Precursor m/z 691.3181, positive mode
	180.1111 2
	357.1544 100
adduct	[2M+Na]+
formula	C16H22N4O4
rdbe	8
smiles	NC(=O)NCC1CCCN(C(=O)NCc2ccc3c(c2)OCO3)C1
name	N-[(1,3-dioxaindan-5-yl)methyl]-3-[(carbamoylamino)methyl]piperidine-1-carboxamide
instrument	Bruker timsTOF Pro 2
collision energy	20/40/60 eV combined
ccs	247.5
